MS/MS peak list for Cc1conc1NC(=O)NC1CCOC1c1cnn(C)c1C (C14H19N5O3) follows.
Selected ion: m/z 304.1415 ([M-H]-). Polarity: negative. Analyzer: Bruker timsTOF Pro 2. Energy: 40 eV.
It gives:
82.0308 (rel. 52)
96.0327 (rel. 6)
97.0410 (rel. 100)
139.0391 (rel. 43)
140.0521 (rel. 7)
304.1405 (rel. 7)
CCS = 175.1
